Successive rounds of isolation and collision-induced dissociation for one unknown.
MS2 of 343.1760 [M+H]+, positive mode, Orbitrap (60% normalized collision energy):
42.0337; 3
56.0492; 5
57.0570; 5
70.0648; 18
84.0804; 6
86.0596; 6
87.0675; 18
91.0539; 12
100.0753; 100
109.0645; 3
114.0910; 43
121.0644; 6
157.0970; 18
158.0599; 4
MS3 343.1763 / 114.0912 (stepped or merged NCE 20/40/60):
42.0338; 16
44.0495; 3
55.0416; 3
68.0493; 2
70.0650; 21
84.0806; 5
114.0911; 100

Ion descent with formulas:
C18H23N4O3+, minus C12H11N3O2 gives C6H12NO+
1. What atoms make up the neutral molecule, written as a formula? C18H22N4O3
2. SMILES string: Cc1ccccc1OCc1nc(C#N)c(NCCN2CCOCC2)o1
